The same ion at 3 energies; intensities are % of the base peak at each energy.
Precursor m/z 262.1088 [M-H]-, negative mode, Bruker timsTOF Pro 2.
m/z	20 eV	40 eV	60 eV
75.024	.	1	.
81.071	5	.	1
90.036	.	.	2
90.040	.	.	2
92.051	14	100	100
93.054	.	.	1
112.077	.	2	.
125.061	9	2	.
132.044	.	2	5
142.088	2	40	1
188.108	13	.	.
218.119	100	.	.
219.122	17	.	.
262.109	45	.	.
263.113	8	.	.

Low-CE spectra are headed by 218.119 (C13H16NO2-); high-CE spectra are headed by 92.051 (C6H6N-).
1. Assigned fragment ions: 218.119 C13H16NO2-, 188.108 C12H14NO-, 142.088 C7H12NO2-, 92.051 C6H6N-
2. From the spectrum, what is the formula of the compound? C14H17NO4
3. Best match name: 3-[3-(oxolan-3-yl)propanamido]benzoic acid
4. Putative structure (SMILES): O=C(CCC1CCOC1)Nc1cccc(C(=O)O)c1
